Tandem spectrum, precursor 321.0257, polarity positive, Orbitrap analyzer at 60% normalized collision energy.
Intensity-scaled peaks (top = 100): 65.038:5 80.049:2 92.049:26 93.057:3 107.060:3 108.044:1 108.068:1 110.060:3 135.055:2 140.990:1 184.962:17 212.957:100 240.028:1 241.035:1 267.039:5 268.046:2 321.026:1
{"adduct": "[M+H]+", "neutral_mass": "320.0186", "fragments": "267.039 C15H8FN2S+; 212.957 C9H3ClFOS+; 184.962 C8H3ClFS+; 92.049 C6H6N+", "formula": "C15H10ClFN2OS", "rdbe": "11", "groups": "amide; benzene ring; pyridine; thiophene; aryl fluoride; aryl chloride", "smiles": "O=C(NCc1cccnc1)c1sc2cc(F)ccc2c1Cl"}
